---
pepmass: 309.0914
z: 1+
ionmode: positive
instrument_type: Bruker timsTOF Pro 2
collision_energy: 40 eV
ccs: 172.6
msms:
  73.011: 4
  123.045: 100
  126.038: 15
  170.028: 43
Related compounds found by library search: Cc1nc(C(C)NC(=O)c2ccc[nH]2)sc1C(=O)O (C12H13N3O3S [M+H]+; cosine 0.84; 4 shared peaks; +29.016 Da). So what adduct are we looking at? [M+H]+. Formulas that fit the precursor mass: C14H13F5O2 (+1.8 ppm), C14H16N2O4S (+3.4 ppm), C17H13ClN4 (+4.1 ppm), C14H19ClF2OS (+9.1 ppm); 66 CHNOPSFCl formulas within 10 ppm. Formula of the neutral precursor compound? C14H16N2O4S. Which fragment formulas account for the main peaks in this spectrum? 170.028 C7H8NO2S+, 126.038 C6H8NS+, 123.045 C7H7O2+. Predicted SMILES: Cc1cc(C)c(C(=O)NC(C)c2nc(C)c(C(=O)O)s2)o1. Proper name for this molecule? 2-{1-[(3,5-dimethylfuran-2-yl)formamido]ethyl}-4-methyl-1,3-thiazole-5-carboxylic acid.
